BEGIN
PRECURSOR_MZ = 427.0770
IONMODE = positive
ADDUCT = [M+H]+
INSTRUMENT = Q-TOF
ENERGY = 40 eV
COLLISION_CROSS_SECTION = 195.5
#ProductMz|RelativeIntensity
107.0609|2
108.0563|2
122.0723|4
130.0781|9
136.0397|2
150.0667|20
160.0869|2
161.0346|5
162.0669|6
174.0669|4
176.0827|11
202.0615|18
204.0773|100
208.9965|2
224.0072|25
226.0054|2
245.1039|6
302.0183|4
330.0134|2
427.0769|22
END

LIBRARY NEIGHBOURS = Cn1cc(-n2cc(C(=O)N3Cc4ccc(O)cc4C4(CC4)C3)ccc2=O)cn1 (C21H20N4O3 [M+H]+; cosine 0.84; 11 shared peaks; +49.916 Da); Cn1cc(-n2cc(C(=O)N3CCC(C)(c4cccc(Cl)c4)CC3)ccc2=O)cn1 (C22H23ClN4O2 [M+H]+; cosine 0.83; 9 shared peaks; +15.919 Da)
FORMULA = C20H19BrN4O2
FRAGMENTS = 224.0072 C10H11BrN+, 204.0773 C10H10N3O2+, 202.0615 C10H8N3O2+, 176.0827 C9H10N3O+, 130.0781 C10H10+
GROUPS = amide, benzene ring, pyridine, pyrazole, aryl bromide
SMILES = CC1Cc2ccc(Br)cc2CN1C(=O)c1ccc(=O)n(-c2cnn(C)c2)c1
